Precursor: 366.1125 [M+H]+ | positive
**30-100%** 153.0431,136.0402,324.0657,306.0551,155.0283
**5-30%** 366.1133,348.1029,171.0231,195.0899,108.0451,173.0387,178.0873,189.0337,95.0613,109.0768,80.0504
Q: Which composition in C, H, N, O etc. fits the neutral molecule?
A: C16H19N3O5S
Q: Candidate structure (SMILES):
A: C1CCc2ncc(S(=O)(=O)Nc3cc(C(=O)O)ccc3OC(C)C)n21
Q: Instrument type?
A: Bruker timsTOF Pro 2
Q: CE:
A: stepped 20/40/60 eV
Q: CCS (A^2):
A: 183.1
